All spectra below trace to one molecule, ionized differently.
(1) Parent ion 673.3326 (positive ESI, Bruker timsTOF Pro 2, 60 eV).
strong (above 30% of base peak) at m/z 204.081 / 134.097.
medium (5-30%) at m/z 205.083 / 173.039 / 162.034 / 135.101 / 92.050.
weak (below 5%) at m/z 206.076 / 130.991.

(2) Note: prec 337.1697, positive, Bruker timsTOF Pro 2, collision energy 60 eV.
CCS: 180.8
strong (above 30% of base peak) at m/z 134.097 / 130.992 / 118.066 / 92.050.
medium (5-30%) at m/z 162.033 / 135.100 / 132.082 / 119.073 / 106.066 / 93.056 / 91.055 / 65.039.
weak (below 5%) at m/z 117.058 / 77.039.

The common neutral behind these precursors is 336.1627 from 673.3326 as [2M+H]+, 336.1624 from 337.1697 as [M+H]+.
formula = C16H24N4O2S
fragments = from the [2M+H]+ precursor, 134.097 C9H12N+; 130.991 C3H3N2O2S+; 92.050 C6H6N+
smiles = CC(C)C(c1cccnc1)N(C)S(=O)(=O)c1cn(C(C)C)cn1
